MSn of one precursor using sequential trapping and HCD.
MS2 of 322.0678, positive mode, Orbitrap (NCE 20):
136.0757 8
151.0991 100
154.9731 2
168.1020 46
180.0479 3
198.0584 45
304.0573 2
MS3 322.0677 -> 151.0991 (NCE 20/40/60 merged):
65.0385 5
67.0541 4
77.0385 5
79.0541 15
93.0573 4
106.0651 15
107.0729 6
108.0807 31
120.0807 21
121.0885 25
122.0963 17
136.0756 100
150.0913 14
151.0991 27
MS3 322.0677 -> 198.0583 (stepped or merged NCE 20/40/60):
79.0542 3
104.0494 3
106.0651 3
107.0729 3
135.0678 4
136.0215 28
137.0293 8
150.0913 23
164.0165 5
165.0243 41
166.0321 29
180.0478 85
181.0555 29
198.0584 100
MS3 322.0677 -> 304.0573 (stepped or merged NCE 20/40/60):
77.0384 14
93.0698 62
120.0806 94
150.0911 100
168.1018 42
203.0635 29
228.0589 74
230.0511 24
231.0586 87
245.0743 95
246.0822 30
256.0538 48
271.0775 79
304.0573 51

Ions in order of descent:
C14H16N3O2S2+ -(C5H3N2OS2)-> C9H13NO+
C14H16N3O2S2+ -(C5H4N2S)-> C9H12NO2S+
C14H16N3O2S2+ -(H2O)-> C14H14N3OS2+
{"adduct": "[M+H]+", "formula": "C14H15N3O2S2", "smiles": "COc1c(C)cnc(C[S+]([O-])c2nc3sccc3[nH]2)c1C"}
